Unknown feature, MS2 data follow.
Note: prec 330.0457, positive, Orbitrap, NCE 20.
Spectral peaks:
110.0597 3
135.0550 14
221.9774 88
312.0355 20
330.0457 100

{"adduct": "[M+H]+", "neutral_mass": "329.0390", "neutral_losses": "H2O (water) to 312.0355", "formula": "C16H12ClN3OS", "rdbe": "12", "groups": "amide; benzene ring; pyridine; thiazole; aryl chloride", "smiles": "O=C(NCc1ccccn1)c1sc(Cl)nc1-c1ccccc1"}
